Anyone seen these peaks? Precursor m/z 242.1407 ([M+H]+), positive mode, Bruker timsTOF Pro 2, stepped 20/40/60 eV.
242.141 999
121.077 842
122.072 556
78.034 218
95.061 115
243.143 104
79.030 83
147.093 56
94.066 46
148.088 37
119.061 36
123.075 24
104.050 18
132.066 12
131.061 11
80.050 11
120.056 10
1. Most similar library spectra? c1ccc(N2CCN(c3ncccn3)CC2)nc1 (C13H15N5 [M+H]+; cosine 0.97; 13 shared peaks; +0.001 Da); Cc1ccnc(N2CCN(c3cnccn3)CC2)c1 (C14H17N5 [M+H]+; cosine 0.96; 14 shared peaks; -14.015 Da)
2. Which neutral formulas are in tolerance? C10H16FN5O (-1.9 ppm), C13H15N5 (+2.8 ppm), C9H20FNO5 (+3.6 ppm), C12H19NO4 (+8.4 ppm), C9H21ClFN3O (-9.5 ppm); 9 CHNOPSFCl formulas within 10 ppm
3. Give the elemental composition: C13H15N5
4. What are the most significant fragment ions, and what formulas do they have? 122.072 C6H8N3+, 121.077 C7H9N2+, 78.034 C5H4N+
5. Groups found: pyridine, piperazine
6. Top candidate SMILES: c1ccc(N2CCN(c3cnccn3)CC2)nc1
7. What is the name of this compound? 2-[4-(pyridin-2-yl)piperazin-1-yl]pyrazine
